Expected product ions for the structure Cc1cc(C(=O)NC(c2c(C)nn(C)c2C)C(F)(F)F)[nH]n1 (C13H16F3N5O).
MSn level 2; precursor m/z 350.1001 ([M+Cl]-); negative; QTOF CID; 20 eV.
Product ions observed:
274.111	100	C13H13FN5O-
314.123	31	C13H15F3N5O-
294.120	13	C13H14F2N5O-
Collision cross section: 237.0
